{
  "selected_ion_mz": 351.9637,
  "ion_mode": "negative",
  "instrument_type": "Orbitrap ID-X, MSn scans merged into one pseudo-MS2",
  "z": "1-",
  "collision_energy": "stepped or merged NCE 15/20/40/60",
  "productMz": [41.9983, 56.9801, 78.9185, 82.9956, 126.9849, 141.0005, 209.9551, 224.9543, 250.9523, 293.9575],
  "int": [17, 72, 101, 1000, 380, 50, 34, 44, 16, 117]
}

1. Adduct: [M-H]-
2. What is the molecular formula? C14H12BrNO3S
3. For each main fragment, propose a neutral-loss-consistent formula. 224.9543 C9H6BrO2-, 141.0005 C6H5O2S-, 126.9849 C5H3O2S-, 82.9956 C4H3S-, 78.9185 Br-
4. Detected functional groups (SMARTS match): ester; amide; benzene ring; thiophene; aryl bromide
5. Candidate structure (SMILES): O=C(COC(=O)c1ccsc1)NCc1ccc(Br)cc1
